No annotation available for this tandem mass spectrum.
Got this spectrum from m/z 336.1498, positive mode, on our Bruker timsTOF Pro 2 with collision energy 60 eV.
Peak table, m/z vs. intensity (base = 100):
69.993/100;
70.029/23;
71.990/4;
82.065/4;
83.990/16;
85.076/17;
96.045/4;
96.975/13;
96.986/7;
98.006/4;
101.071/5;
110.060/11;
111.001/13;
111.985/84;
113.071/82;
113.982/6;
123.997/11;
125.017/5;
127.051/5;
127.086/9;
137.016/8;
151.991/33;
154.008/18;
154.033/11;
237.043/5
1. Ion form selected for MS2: [M+H]+
2. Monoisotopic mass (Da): 335.1416
3. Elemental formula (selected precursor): C15H22N5O2S+
4. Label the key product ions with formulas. 154.008 C5H4N3OS+; 151.991 C5H2N3OS+; 123.997 C4H2N3S+; 113.071 C5H9N2O+; 110.060 C6H8NO+; 85.076 C4H9N2+; 83.990 C3H2NS+; 70.029 C3H4NO+
5. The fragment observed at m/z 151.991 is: C5H2N3OS+
6. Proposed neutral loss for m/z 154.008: C10H18N2O
7. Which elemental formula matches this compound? C15H21N5O2S
8. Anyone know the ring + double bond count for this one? 8
9. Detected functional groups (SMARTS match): amide; tertiary amine; piperazine; thiazole
10. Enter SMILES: CN1CCN(C(=O)c2nnc(-c3cscn3)o2)CC1C(C)(C)C
